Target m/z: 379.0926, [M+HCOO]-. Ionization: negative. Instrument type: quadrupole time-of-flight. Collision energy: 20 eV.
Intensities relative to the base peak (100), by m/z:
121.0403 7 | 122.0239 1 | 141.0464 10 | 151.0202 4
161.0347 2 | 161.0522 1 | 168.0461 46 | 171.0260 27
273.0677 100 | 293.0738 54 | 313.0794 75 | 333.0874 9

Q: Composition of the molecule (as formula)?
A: C14H14F4N2O3
Q: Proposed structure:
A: NC(=O)C1CN(C(=O)COc2ccc(F)cc2)CC1C(F)(F)F
